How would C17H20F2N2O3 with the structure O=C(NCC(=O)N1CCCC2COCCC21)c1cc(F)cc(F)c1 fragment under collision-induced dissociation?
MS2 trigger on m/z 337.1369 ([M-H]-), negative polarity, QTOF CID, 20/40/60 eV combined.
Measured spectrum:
ProductMz, INTENSITY
73.0095, 3
93.0152, 18
112.0203, 3
113.0216, 21
132.0261, 9
152.0313, 23
196.0214, 38
223.1092, 3
337.1370, 100
CCS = 175.6
